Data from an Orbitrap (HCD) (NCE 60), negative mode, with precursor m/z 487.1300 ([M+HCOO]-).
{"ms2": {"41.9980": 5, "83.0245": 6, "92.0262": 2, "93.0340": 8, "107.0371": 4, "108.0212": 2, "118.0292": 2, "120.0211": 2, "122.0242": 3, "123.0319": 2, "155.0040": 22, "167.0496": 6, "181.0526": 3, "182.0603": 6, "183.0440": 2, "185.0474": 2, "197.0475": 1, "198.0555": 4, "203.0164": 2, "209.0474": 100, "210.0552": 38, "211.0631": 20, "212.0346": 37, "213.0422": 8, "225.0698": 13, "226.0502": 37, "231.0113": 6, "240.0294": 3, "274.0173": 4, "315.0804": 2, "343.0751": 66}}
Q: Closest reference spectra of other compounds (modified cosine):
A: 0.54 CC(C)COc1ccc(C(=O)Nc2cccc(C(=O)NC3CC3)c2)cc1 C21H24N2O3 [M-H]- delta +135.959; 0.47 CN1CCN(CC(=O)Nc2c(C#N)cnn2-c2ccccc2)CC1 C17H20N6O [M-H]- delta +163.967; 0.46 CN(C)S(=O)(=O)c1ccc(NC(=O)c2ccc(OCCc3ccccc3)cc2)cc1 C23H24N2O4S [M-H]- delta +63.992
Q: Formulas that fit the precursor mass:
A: C23H32Cl2S2 (-1.0 ppm), C26H22ClF3O (+1.5 ppm), C21H22N4O5S (+1.6 ppm), C10H22ClF3N8O6 (+3.4 ppm), C14H25ClF2N8S2 (+4.0 ppm); 139 CHNOPSFCl formulas within 5 ppm
Q: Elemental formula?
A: C21H22N4O5S
Q: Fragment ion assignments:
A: 343.0751 C17H15N2O4S-, 225.0698 C10H13N2O2S-, 93.0340 C6H5O-, 83.0245 C3H3N2O-, 41.9980 CNO-
Q: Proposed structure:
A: Cc1nc(COc2ccc(C(=O)Nc3ccc(S(=O)(=O)N(C)C4CC4)cc3)cc2)no1
